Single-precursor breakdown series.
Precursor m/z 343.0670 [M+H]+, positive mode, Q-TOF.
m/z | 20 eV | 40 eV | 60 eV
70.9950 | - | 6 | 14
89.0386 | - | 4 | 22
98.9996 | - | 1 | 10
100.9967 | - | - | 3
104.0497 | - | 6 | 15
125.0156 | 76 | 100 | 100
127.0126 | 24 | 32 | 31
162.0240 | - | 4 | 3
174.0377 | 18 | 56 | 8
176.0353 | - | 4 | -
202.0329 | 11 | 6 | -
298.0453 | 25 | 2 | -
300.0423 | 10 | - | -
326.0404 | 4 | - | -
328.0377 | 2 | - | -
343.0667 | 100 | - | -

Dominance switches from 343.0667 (C18H16ClN2OS+) to 125.0156 (C7H6Cl+) across the collision energy range.
FRAGMENTS: 202.0329 C11H8NOS+; 174.0377 C10H8NS+; 125.0156 C7H6Cl+; 104.0497 C7H6N+; 89.0386 C7H5+
FORMULA: C18H15ClN2OS
SMILES: O=C(Cc1csc(-c2ccccc2)n1)NCc1ccc(Cl)cc1
NAME: N-[(4-chlorophenyl)methyl]-2-(2-phenyl-1,3-thiazol-4-yl)acetamide
